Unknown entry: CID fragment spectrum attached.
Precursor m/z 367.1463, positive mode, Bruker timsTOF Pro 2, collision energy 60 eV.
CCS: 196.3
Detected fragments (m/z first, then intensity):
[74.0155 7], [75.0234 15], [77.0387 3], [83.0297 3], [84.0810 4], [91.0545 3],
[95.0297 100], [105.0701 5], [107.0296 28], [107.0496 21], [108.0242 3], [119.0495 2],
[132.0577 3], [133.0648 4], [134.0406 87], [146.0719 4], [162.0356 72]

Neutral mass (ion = [M+H]+): 367.1463 - 1.0073 = 366.1390 Da.
formula_candidates=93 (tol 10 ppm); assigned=C21H19FN2O3; error=+2.9 ppm; rdbe=13
Peak-by-peak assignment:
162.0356 C9H5FNO+, loss of C12H15NO2
134.0406 C8H5FN+, loss of C13H15NO3
107.0496 C7H7O+, loss of C14H13FN2O2
95.0297 C6H4F+, loss of C15H16N2O3
75.0234 C6H3+, loss of C15H17FN2O3
Substructure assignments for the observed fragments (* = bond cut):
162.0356 *c1cc(-c2cccc(F)c2)no1
107.0496 *C(*)c1ccc(O)cc1
95.0297 *c1cccc(F)c1
Compound: 4-{1-[3-(3-fluorophenyl)-1,2-oxazole-5-carbonyl]piperidin-4-yl}phenol. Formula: C21H19FN2O3. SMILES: O=C(c1cc(-c2cccc(F)c2)no1)N1CCC(c2ccc(O)cc2)CC1.
